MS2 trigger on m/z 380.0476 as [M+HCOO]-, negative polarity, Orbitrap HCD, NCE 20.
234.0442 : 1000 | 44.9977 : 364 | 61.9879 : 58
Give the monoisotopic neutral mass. 335.0495
Formulas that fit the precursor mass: C15H14ClN3O2S (-0.4 ppm), C13H16ClFNO4P (+1.3 ppm), C15H11ClF5N (-1.9 ppm), C8H17Cl2FN5O2P (+3.9 ppm); 47 CHNOPSFCl formulas within 5 ppm
Formula: C15H14ClN3O2S
Index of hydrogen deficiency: 10
What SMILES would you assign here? O=C(CC1CSc2nccc(=O)n21)NCc1ccccc1Cl
